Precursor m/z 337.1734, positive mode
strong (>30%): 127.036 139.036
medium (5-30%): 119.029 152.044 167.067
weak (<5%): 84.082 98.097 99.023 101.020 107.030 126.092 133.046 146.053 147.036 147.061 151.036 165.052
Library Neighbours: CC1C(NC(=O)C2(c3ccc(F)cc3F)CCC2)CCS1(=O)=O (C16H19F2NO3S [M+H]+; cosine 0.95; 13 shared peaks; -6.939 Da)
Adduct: [M+H]+
Neutral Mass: 336.1649
Candidate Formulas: C19H26FO2P (+2.0 ppm), C18H25FN2OS (-3.1 ppm), C18H22F2N2O2 (+3.5 ppm), C13H20F4N6 (-7.2 ppm), C10H24N8O3S (-9.2 ppm); 39 CHNOPSFCl formulas within 10 ppm
Formula: C18H22F2N2O2
Precursor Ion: C18H23F2N2O2+
Fragments: 139.036 C8H5F2+; 127.036 C7H5F2+; 119.029 C8H4F+
Groups: amide, lactam, benzene ring, aryl fluoride
Smiles: CC1(C)NC(=O)CCC1NC(=O)C1(c2ccc(F)cc2F)CCC1
Instrument: Bruker timsTOF Pro 2
Collision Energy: 60 eV
